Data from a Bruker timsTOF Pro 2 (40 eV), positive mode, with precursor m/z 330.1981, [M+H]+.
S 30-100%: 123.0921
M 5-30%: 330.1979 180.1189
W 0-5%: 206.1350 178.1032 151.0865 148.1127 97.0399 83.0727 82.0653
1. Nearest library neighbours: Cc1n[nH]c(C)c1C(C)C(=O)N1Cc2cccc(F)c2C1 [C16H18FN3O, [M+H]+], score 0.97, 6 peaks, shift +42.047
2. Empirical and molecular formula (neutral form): C19H24FN3O
3. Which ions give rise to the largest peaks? 180.1189 C11H15FN+, 123.0921 C7H11N2+, 83.0727 C5H9N+
4. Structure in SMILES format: C(=O)(C(C)c1c(C)n[nH]c1C)N1CCC(c2ccccc2F)CC1
5. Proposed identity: 2-(3,5-dimethyl-1H-pyrazol-4-yl)-1-[4-(2-fluorophenyl)piperidin-1-yl]propan-1-one
